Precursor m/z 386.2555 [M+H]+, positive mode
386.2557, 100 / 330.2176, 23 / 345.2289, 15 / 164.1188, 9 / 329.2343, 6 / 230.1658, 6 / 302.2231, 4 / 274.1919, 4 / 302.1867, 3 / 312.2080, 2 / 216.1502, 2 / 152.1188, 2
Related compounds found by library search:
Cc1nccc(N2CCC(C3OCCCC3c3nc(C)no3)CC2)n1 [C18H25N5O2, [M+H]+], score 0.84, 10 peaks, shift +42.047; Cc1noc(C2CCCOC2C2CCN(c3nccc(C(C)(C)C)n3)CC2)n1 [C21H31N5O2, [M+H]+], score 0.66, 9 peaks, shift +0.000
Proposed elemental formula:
C21H31N5O2
Annotate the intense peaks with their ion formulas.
302.2231 C18H28N3O+; 274.1919 C16H24N3O+; 230.1658 C14H20N3+; 164.1188 C9H14N3+
Structure, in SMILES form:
Cc1noc(C2CCCOC2C2CCN(c3ccnc(C(C)(C)C)n3)CC2)n1
Instrument:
Bruker timsTOF Pro 2
Energy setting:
40 eV
Collision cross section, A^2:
201.4
